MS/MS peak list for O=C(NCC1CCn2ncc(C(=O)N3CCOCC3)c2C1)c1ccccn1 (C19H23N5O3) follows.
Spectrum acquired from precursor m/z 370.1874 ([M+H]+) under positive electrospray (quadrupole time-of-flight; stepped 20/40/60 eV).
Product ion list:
105.0460	2	C6H5N2+
133.0769	3	C8H9N2+
135.0926	4	C8H11N2+
161.0720	38	C9H9N2O+
179.0824	28	C9H11N2O2+
204.0778	2	C10H10N3O2+
211.0991	10	C12H11N4+
239.1301	6	C14H15N4+
265.1094	18	C15H13N4O+
283.1202	100	C15H15N4O2+
301.1305	2
370.1883	24	C19H24N5O3+
